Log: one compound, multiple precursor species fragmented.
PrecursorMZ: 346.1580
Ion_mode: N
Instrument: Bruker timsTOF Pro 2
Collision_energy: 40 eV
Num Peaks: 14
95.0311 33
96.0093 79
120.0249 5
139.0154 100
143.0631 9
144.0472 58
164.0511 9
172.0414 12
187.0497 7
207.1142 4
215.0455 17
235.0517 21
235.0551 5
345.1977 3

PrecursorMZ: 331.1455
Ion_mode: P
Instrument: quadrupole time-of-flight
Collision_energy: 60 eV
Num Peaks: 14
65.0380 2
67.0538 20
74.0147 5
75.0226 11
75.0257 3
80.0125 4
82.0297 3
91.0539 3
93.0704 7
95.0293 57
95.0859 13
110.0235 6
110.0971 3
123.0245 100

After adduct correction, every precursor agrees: 347.1653 from 346.1580 as [M-H]-, 347.1648 from 331.1455 as [M+H-NH3]+.
FORMULA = C18H22FN3O3
FRAGMENTS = from the [M+H-NH3]+ precursor, 123.0245 C7H4FO+, 95.0859 C7H11+, 95.0293 C6H4F+, 75.0226 C6H3+, 67.0538 C5H7+
SMILES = NC(=O)CC(NC(=O)c1ccccc1F)C(=O)N1CCCC2(CC2)C1
